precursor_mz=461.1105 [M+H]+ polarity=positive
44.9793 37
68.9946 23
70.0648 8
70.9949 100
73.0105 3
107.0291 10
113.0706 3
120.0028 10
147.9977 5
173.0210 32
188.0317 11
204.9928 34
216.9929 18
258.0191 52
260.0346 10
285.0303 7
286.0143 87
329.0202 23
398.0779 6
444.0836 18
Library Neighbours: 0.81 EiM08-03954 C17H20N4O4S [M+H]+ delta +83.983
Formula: C18H19F3N4O5S
Fragments: 286.0143 C12H7F3NO2S+; 258.0191 C11H7F3NOS+; 68.9946 CF3+
Smiles: Cc1nc(-c2ccc(OC(F)(F)F)cc2)sc1C(=O)NC(CCCNC(N)=O)C(=O)O
Instrument: Orbitrap ID-X, MSn scans merged into one pseudo-MS2
Collision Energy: stepped or merged NCE 15/20/40/60
